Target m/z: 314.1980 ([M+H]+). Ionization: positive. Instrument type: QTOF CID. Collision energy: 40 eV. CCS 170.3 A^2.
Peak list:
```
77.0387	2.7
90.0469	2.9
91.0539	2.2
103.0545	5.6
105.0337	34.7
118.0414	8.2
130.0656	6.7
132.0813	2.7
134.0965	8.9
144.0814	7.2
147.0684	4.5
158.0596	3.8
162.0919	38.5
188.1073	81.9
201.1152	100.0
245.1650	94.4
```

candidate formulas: C17H23N5O (+1.5 ppm), C11H25F2N5O3 (-5.8 ppm), C12H29FN3O3P (-7.4 ppm); 17 CHNOPSFCl formulas within 10 ppm
formula: C17H23N5O
fragments: 245.1650 C15H21N2O+; 201.1152 C11H13N4+; 188.1073 C12H14NO+; 162.0919 C10H12NO+; 144.0814 C10H10N+; 134.0965 C9H12N+; 118.0414 C6H4N3+; 105.0337 C7H5O+
smiles: CN(C)Cc1ccc(C(=O)N2CCCC2Cn2ccnn2)cc1
